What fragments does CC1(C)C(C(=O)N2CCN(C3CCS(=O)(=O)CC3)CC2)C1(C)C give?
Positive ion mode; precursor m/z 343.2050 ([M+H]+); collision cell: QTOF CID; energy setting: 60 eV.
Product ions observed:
strong (>30%): 125.0966 [C8H13O+] 97.1017 [C7H13+]
medium (5-30%): 219.1168 133.0322 [C5H9O2S+] 110.0734 [C7H10O+] 95.0498 [C6H7O+] 87.0922 [C4H11N2+] 83.0859 [C6H11+] 69.0710 [C5H9+]
weak (<5%): 176.0741 [C7H14NO2S+] 107.0864 [C8H11+] 84.0687 [C4H8N2+] 83.0501 [C5H7O+]
CCS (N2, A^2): 189.1
